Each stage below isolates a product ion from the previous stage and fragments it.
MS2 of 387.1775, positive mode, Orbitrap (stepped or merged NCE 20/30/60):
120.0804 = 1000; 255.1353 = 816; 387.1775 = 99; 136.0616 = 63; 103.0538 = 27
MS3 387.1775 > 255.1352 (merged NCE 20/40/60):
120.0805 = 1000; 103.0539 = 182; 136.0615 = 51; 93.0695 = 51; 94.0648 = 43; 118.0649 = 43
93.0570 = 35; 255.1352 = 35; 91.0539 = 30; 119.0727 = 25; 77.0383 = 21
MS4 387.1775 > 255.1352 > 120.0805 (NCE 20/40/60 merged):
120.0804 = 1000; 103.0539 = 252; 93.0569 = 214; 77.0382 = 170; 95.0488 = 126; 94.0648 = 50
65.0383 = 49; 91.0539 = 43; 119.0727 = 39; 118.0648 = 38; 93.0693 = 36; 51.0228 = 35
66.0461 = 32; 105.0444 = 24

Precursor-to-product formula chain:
C18H23N6O4+ -(C5H8O4)-> C13H15N6+ -(C5H5N5)-> C8H10N+
ADDUCT	[M+H]+
FORMULA	C18H22N6O4
SMILES	Nc1ccc(CCNc2ncnc3c2ncn3C2OC(CO)C(O)C2O)cc1
NAME	APNEA
